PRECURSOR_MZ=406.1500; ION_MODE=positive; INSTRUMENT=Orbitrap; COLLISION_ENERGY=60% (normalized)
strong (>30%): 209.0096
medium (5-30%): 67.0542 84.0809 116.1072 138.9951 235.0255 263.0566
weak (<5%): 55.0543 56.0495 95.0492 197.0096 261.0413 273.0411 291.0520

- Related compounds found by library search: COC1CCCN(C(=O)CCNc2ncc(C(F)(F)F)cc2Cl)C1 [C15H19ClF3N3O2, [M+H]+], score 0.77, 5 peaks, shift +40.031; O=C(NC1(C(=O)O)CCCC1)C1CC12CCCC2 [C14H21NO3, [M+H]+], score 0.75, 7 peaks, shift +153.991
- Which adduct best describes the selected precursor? [M+H]+
- Predicted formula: C18H23ClF3N3O2
- Assign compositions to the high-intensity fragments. 235.0255 C9H7ClF3N2+; 209.0096 C7H5ClF3N2+; 84.0809 C5H10N+
- Enter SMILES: COC1CCCN(C(=O)C2CCN(c3ncc(C(F)(F)F)cc3Cl)CC2)C1
